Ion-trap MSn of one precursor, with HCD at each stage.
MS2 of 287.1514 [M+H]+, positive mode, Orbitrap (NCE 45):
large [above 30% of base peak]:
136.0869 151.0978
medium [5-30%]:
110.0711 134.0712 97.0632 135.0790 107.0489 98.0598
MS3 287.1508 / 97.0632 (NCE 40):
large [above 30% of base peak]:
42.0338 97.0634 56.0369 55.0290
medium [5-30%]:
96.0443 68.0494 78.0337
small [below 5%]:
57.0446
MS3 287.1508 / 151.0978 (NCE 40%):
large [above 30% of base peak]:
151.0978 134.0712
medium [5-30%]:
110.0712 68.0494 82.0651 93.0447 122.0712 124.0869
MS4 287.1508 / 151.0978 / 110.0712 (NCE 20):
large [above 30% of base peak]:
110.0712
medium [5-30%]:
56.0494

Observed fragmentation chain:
C15H19N4O2+, minus C11H12NO2 gives C4H7N3+
C15H19N4O2+, minus C8H8O2 gives C7H11N4+, minus C2H3N gives C5H8N3+
Q: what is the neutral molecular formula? C15H18N4O2
Inferred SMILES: Cc1nc2n(n1)CC(NC(=O)COc1ccccc1)CC2
